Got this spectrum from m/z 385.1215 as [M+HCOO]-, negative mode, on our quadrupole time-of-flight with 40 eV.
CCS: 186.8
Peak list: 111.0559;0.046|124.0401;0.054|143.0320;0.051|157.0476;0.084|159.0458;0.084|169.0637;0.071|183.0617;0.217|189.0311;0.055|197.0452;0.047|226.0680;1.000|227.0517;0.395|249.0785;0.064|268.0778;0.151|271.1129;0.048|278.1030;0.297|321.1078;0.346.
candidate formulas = C16H18F2N2O4 (-0.5 ppm), C16H21ClF4O (+4.7 ppm), C14H23F3N2S2 (-6.4 ppm), C18H25ClO2S (-9.1 ppm); 71 CHNOPSFCl formulas within 10 ppm
formula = C16H18F2N2O4
smiles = O=C(N)C1CC(O)CN1C(=O)C1CC1c1ccc(OC(F)F)cc1
